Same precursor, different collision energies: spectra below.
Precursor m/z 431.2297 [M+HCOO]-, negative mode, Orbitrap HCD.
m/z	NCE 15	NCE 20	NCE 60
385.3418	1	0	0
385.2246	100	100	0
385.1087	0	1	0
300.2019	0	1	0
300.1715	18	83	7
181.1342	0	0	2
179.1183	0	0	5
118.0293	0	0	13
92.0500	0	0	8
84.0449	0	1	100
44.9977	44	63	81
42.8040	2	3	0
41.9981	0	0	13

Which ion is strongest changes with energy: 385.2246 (C21H29N4O3-) at the low end, 84.0449 (C4H6NO-) at the high end.
Fragments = 385.2246 C21H29N4O3-; 300.1715 C17H22N3O2-; 118.0293 C7H4NO-; 84.0449 C4H6NO-; 41.9981 CNO-
Formula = C21H30N4O3
Smiles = CN(CC1CCN(C(=O)Nc2ccccc2)CC1)C(=O)CCN1CCCC1=O
